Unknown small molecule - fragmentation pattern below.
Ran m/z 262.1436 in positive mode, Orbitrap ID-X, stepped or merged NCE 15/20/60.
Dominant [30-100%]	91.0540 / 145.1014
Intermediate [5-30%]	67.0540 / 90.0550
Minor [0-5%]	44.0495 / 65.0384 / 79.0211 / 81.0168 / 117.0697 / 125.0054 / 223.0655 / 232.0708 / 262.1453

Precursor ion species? [M+H]+
Assigned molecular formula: C15H19NO3
Record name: 2-[N-methyl-1-(1-phenylcyclopentyl)formamido]acetic acid
Report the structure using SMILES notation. CN(CC(=O)O)C(=O)C1(c2ccccc2)CCCC1
